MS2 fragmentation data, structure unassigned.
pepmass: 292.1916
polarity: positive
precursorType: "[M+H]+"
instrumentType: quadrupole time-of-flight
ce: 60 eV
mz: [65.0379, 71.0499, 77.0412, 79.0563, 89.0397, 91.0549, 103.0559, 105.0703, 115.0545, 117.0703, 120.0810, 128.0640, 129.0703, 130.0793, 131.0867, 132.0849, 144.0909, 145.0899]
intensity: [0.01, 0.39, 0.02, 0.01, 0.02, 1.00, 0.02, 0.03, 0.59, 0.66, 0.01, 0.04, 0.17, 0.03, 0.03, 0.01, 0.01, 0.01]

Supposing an [M+H]+ ion, M works out to 292.1916 - 1.0073 = 291.1843 Da.
10 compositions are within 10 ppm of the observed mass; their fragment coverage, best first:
C17H25NO3 +3.0 ppm, 99%
C15H22FN5 -5.5 ppm, 86%
C10H22FN7O2 +8.3 ppm, 18%
The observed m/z 71.0499 matches C4H7O+, which is contained in C17H25NO3 and absent from C15H22FN5.
The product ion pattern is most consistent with C17H25NO3 (mass error +3.0 ppm, RDBE 6).
Main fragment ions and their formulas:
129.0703 C10H9+, loss of C7H17NO3
117.0703 C9H9+, loss of C8H17NO3
115.0545 C9H7+, loss of C8H19NO3
91.0549 C7H7+, loss of C10H19NO3; benzyl/tropylium
71.0499 C4H7O+, loss of C13H19NO2
Structural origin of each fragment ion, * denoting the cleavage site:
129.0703 *CC(*)(C)Cc1ccccc1
117.0703 *C(*)(C)Cc1ccccc1
115.0545 *C(*)(C)Cc1ccccc1
91.0549 *Cc1ccccc1
Note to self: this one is CC(O)C(C)(CNC(=O)C1CCCO1)Cc1ccccc1, C17H25NO3.
